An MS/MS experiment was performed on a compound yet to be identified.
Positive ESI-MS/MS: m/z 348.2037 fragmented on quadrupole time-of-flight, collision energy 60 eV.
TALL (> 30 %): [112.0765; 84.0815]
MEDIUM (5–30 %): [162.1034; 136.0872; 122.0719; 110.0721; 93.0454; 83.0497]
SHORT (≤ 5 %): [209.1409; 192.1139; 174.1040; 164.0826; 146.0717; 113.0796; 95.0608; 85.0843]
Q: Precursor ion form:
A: [M+H]+
Q: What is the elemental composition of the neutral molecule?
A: C17H25N5O3
Q: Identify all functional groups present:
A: amide; lactam; aniline nitrogen; pyrimidine
Q: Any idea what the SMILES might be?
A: Cc1nccc(NC2COCCC2NC(=O)CN2CCCCC2=O)n1
